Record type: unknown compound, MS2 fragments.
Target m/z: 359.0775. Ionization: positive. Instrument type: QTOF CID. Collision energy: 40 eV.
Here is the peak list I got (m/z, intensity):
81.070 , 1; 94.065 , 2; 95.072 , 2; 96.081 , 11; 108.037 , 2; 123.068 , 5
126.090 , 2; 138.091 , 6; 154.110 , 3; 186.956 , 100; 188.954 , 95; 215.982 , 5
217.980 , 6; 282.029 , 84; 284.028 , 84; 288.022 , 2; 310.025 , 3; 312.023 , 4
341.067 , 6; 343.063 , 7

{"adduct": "[M+H]+", "neutral_losses": "H2O (water) to 341.067", "formula": "C15H20BrFN2O2", "smiles": "CNC(=O)CC1(O)CCCN(Cc2cccc(F)c2Br)C1"}
